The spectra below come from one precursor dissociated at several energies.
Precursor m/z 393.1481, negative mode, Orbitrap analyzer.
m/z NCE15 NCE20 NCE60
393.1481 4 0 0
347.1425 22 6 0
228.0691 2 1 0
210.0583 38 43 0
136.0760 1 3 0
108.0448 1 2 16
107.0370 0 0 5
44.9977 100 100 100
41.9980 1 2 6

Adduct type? [M+HCOO]-. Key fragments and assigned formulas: 347.1425 C18H23N2O3S-; 108.0448 C6H6NO-. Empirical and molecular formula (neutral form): C18H24N2O3S. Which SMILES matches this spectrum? CCOc1ccccc1NC(=O)NCCC(CCO)c1cccs1.
